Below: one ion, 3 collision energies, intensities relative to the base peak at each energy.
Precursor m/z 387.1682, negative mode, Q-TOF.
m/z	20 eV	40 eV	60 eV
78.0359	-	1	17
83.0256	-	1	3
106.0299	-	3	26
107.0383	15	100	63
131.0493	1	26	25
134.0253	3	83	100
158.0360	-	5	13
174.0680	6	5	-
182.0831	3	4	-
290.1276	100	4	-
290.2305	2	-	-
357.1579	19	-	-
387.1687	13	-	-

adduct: [M-H]-
fragments: 357.1579 C18H21N4O4-, 158.0360 C8H4N3O-, 134.0253 C7H4NO2-, 131.0493 C9H7O-, 106.0299 C6H4NO-, 78.0359 C5H4N-
formula: C19H24N4O5
smiles: Cc1nc(COc2ccc(NC(=O)C(C)NC(=O)C3CCOCC3)cc2)no1
